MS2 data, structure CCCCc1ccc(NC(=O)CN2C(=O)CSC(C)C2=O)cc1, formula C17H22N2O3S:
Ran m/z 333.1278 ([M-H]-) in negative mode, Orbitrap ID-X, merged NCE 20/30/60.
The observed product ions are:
- big peaks [> 30 %]: 110.0244 [C5H4NO2-] 299.1393 [C17H19N2O3-]
- mid-size peaks [5–30 %]: 41.9981 [CNO-] 96.0452 [C5H6NO-] 109.0166 [C5H3NO2-] 124.0399 [C6H6NO2-] 148.1131 [C10H14N-] 231.1132 [C13H15N2O2-] 291.1167 [C15H19N2O2S-] 333.1271 [C17H21N2O3S-]
- small peaks [≤ 5 %]: 73.0113 [C3H5S-] 94.0295 [C5H4NO-] 101.0063 [C4H5OS-] 103.0218 [C4H7OS-] 116.0173 [C4H6NOS-] 158.0274 [C6H8NO2S-] 203.1189 [C12H15N2O-] 222.0950
